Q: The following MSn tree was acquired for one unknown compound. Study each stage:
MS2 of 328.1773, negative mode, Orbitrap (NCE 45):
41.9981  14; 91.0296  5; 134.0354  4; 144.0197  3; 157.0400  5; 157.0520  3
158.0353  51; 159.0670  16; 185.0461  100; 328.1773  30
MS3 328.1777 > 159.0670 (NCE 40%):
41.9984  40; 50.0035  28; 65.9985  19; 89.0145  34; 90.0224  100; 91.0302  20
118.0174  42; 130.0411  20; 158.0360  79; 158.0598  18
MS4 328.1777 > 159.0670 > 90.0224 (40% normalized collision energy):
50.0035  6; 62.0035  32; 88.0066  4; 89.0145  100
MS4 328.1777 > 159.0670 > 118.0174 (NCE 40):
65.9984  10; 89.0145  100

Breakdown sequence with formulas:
C17H22N5O2- -(C9H15NO2)-> C8H7N4- -(C3H5N2)-> C5H2N2-
How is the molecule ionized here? [M-H]-. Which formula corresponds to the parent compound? C17H23N5O2. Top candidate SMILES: COCC1(C)CCN(C(=O)Nc2ccc(-n3cccn3)nc2)CC1.
